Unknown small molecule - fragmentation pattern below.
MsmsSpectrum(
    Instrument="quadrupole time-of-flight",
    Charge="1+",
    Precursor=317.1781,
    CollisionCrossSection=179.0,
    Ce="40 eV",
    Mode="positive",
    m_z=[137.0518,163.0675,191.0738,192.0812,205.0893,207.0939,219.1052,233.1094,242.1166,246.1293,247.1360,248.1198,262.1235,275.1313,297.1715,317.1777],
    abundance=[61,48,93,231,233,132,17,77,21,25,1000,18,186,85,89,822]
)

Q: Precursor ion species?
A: [M+H]+
Q: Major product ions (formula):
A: 297.1715 C17H21N4O+, 262.1235 C13H15FN4O+, 247.1360 C13H16FN4+, 205.0893 C10H10FN4+, 191.0738 C9H8FN4+
Q: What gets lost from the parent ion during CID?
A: FH (hydrogen fluoride) to 297.1715
Q: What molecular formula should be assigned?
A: C17H21FN4O
Q: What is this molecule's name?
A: N-(2-fluoro-5-{5H,6H,7H,8H,9H-[1,2,4]triazolo[4,3-a]azepin-3-yl}phenyl)butanamide
Q: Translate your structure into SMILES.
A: CCCC(=O)Nc1cc(-c2nnc3n2CCCCC3)ccc1F
